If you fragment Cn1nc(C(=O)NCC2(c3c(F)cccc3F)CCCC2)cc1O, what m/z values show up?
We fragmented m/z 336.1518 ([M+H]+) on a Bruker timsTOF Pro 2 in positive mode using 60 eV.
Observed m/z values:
>30%: 125.0354,127.0362 | 5-30%: 133.0456 | <5%: 68.0144,101.0206,107.0302,153.0516
CCS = 175.2
